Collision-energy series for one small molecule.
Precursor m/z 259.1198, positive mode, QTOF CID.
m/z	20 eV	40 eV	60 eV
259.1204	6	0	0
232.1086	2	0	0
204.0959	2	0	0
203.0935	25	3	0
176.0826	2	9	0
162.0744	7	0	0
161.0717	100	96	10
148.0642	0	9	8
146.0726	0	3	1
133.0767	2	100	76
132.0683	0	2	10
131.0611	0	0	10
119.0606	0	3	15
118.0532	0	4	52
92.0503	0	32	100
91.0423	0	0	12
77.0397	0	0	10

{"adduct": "[M+H]+", "formula": "C13H14N4O2", "smiles": "CCc1nc(Cn2c(=O)n(C)c3ccccc32)no1"}
